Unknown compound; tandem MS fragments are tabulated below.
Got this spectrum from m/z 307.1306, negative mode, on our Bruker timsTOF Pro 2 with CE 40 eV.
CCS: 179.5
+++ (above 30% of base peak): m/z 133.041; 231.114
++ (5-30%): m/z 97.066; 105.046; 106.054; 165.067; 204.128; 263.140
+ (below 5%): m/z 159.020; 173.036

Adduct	[M-H]-
Formula	C15H20N2O5
Groups	carboxylic acid, amide, methoxy, carbamate, benzene ring
Smiles	COC(=O)Nc1ccc(NC(=O)CC(C)(C)CC(=O)O)cc1
